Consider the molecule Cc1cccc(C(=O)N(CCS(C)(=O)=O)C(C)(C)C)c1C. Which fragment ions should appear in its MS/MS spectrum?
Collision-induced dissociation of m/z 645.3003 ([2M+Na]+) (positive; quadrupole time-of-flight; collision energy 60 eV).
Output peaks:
176.108: 100% (C11H14NO+)
278.082: 27% (C12H17NNaO3S+)
133.065: 14% (C9H9O+)
232.168: 5%
180.045: 2%
Ion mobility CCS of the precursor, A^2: 247.0
